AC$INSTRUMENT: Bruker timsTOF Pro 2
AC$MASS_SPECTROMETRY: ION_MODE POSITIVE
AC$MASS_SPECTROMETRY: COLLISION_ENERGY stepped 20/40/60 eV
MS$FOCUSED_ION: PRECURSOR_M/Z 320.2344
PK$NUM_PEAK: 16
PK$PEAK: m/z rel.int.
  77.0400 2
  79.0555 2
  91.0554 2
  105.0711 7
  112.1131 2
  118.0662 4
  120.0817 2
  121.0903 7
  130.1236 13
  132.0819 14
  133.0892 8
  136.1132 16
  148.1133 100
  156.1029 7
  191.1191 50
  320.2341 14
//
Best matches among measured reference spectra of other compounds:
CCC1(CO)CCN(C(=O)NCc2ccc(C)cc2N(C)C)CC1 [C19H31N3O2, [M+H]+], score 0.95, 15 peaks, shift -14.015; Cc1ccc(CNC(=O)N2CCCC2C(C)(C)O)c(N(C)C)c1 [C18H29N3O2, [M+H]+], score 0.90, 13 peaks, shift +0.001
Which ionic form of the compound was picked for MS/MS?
[M+H]+
Best-fit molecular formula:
C18H29N3O2
In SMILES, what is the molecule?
Cc1ccc(CNC(=O)N2CCC(C)(CO)CC2)c(N(C)C)c1
